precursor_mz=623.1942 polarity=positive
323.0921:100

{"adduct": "[2M+Na]+", "formula": "C15H13FN4O2", "instrument": "Bruker timsTOF Pro 2", "collision_energy": "20/40/60 eV combined", "ccs": "223.9"}
